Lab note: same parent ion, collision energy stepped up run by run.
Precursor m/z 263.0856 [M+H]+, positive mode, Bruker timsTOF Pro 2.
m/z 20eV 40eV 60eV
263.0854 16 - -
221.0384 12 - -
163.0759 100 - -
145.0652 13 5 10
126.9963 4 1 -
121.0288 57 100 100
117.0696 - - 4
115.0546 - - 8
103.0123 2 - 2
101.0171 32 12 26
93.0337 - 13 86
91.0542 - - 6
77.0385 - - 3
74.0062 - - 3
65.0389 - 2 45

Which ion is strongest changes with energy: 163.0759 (C10H11O2+) at the low end, 121.0288 (C7H5O2+) at the high end.
fragments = 221.0384 C10H9N2O2S+, 163.0759 C10H11O2+, 145.0652 C10H9O+, 121.0288 C7H5O2+, 101.0171 C3H5N2S+, 93.0337 C6H5O+, 65.0389 C5H5+
formula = C13H14N2O2S
smiles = s1ccnc1NC(=O)c1ccccc1OC(C)C
